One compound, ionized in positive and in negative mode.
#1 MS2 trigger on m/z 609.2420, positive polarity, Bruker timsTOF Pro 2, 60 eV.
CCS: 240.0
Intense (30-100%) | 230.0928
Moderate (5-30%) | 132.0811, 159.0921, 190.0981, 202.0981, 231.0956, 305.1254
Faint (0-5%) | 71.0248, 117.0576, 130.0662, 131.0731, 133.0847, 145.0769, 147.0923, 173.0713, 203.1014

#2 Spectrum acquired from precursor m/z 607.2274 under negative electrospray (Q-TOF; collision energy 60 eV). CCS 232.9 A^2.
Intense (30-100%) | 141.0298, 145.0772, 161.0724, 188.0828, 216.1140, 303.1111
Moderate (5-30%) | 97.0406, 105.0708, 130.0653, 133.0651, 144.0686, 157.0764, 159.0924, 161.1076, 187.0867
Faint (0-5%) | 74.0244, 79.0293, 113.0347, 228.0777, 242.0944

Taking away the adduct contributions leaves 304.1174 from 609.2420 as [2M+H]+, 304.1173 from 607.2274 as [2M-H]-.
Formula	C14H16N4O4
Fragments	from the [2M-H]- precursor, 228.0777 C12H10N3O2-; 188.0828 C10H10N3O-; 187.0867 C11H11N2O-; 105.0708 C8H9-; 74.0244 C2H4NO2-
Smiles	Cc1ccc(C)c(-n2cnc(=O)n2CC(=O)NCC(=O)O)c1
Name	2-{2-[2-(2,5-dimethylphenyl)-5-oxo-2,5-dihydro-1H-1,2,4-triazol-1-yl]acetamido}acetic acid
